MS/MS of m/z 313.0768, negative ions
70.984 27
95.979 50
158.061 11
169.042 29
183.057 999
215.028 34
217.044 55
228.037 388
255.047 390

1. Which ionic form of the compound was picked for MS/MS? [M-H]-
2. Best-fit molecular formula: C15H14N4O2S
3. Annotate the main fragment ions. 217.044 C11H9N2OS-, 215.028 C11H7N2OS-, 183.057 C11H7N2O-, 95.979 C3N2S-
4. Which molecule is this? 5-methyl-2-{[(5-methyl-1,3,4-oxadiazol-2-yl)methyl]sulfanyl}-6-phenyl-1,4-dihydropyrimidin-4-one
5. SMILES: Cc1nnc(CSc2nc(=O)c(C)c(-c3ccccc3)[nH]2)o1
6. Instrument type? Bruker timsTOF Pro 2
7. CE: 40 eV
8. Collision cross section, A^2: 179.3
